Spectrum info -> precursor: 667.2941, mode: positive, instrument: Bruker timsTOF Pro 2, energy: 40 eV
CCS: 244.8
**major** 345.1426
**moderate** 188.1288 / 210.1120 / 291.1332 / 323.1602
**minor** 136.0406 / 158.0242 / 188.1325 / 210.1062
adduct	[2M+Na]+
neutral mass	322.1529
formula	C16H22N2O5
smiles	COC(=O)CCN(CC1CCCO1)C(=O)c1ccc(C)[nH]c1=O
name	methyl 3-[1-(6-methyl-2-oxo-1,2-dihydropyridin-3-yl)-N-[(oxolan-2-yl)methyl]formamido]propanoate
